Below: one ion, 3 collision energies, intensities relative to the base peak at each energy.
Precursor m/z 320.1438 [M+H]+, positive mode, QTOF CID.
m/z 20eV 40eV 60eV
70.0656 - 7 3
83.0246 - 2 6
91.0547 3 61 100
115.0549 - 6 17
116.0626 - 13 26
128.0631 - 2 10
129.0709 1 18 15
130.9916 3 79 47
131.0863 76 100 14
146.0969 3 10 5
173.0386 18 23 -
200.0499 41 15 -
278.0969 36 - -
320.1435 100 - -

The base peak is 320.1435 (C16H22N3O2S+) when the collision energy is low and 91.0547 (C7H7+) when it is high.
fragments: 278.0969 C13H16N3O2S+, 146.0969 C10H12N+, 131.0863 C10H11+, 130.9916 C3H3N2O2S+, 129.0709 C10H9+, 128.0631 C10H8+, 116.0626 C9H8+, 115.0549 C9H7+
formula: C16H21N3O2S
smiles: CC(C)n1cc(S(=O)(=O)N2CCCC2c2ccccc2)cn1
